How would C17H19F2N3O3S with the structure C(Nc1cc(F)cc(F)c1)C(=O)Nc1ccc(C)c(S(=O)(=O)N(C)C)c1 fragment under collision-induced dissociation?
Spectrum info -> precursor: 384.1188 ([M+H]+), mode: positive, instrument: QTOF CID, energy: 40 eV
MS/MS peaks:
• 106.0654 <29> [C7H8N+]
• 114.0279 <4>
• 115.0354 <3> [C6H5F2+]
• 142.0469 <100> [C7H6F2N+]
• 170.0281 <2>
• 215.0858 <10>
• 247.1045 <3> [C14H13F2N2+]
Ion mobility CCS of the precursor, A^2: 187.3
